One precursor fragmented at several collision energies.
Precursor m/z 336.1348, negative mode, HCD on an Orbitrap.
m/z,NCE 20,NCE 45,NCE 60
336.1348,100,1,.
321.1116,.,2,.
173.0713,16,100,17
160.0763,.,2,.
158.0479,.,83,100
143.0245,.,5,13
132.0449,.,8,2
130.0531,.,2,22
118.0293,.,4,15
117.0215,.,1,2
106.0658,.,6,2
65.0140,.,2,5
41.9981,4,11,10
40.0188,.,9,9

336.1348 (C19H18N3O3-) is most intense at low collision energy but is overtaken by 158.0479 (C9H6N2O-) at high collision energy.
- Note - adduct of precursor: [M-H]-
- Elemental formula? C19H19N3O3
- Structure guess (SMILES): COc1cccc(-c2cc(C(=O)Nc3cc(CO)ccc3C)[nH]n2)c1
